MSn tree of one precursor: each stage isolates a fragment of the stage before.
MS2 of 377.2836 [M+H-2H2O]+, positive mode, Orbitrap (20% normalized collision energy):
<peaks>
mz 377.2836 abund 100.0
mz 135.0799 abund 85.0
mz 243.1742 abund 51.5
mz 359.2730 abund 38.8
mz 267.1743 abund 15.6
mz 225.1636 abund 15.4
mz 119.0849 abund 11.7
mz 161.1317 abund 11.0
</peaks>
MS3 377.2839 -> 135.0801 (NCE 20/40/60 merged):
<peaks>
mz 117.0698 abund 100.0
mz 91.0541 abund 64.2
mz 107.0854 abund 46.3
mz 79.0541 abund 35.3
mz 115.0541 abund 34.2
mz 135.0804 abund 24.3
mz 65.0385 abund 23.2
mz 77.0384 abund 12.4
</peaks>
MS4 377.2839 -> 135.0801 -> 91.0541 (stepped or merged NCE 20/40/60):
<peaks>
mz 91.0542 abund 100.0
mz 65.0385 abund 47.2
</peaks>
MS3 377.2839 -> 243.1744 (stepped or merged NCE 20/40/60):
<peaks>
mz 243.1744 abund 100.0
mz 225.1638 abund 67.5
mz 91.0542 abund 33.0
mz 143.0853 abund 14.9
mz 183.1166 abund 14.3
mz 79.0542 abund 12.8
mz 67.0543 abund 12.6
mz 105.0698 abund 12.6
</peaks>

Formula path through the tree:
C27H37O+ -(C18H26)-> C9H11O+ -(C2H4O)-> C7H7+
C27H37O+ -(C10H14)-> C17H23O+
Predicted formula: C27H40O3. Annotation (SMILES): CC(C=CC(O)C1CC1)C1CCC2C1(C)CCCC21C2CC3=C(CC(O)CC3O)C21. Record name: suprasterol of calcipotriol.
